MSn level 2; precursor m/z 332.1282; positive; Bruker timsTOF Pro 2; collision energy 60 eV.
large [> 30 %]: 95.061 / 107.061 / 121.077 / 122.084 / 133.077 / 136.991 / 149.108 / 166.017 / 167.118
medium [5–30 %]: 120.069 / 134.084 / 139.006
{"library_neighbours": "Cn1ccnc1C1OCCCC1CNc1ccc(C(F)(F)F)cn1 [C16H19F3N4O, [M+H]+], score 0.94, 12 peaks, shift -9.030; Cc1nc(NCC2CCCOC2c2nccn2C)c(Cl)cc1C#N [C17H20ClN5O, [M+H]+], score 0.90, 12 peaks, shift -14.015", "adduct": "[M+H]+", "formula": "C16H18ClN5O", "fragments": "167.118 C9H15N2O+; 166.017 C7H5ClN3+; 149.108 C9H13N2+; 136.991 C6H2ClN2+; 122.084 C7H10N2+; 121.077 C7H9N2+; 107.061 C6H7N2+; 95.061 C5H7N2+", "smiles": "Cn1ccnc1C1OCCCC1CNc1ccc(Cl)c(C#N)n1"}
